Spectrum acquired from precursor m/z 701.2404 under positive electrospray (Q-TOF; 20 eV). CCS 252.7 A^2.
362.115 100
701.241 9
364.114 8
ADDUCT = [2M+Na]+
NEUTRAL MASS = 339.1253
FORMULA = C15H21N3O4S
